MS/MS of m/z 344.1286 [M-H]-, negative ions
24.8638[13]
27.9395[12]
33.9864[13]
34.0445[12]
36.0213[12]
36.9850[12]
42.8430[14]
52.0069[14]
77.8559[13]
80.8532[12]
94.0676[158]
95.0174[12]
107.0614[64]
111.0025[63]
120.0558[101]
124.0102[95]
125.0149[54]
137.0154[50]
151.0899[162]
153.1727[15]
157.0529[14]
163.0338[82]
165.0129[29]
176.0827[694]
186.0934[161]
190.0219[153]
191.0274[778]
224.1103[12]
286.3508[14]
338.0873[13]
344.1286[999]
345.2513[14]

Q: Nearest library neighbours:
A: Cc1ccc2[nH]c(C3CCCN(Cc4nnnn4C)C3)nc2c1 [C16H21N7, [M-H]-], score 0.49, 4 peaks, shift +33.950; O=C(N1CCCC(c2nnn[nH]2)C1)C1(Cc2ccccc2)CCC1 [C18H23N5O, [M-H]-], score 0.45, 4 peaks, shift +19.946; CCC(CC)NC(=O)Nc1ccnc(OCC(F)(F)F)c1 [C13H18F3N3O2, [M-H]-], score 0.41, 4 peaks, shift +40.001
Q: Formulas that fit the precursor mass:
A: C17H20ClN5O (+0.7 ppm), C20H21F2NS (-1.2 ppm), C13H28ClNO5S (-5.2 ppm), C17H25ClFNOS (+8.5 ppm); 66 CHNOPSFCl formulas within 10 ppm
Q: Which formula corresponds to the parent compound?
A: C17H20ClN5O
Q: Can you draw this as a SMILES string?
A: O=C(N1CCCC(c2nnn[nH]2)C1)C1(Cc2ccccc2Cl)CC1
Q: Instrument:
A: Bruker timsTOF Pro 2
Q: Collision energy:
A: 40 eV
Q: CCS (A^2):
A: 182.8
